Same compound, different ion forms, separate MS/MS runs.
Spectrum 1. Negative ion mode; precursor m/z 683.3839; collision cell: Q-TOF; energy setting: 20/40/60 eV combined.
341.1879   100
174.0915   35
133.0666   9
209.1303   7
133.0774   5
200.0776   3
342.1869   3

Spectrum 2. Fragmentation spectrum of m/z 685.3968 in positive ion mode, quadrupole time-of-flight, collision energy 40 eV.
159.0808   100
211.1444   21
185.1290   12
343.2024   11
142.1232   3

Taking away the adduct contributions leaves 342.1956 from 683.3839 as [2M-H]-, 342.1948 from 685.3968 as [2M+H]+.
- Based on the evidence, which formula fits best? C20H26N2O3
- Label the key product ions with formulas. from the [2M+H]+ precursor, 343.2024 C20H27N2O3+; 211.1444 C11H19N2O2+; 185.1290 C9H17N2O2+; 159.0808 C11H11O+; 142.1232 C8H16NO+
- Structure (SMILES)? Cc1c(C(C)NC(=O)NC2CCCC3OCCC23)oc2ccccc12
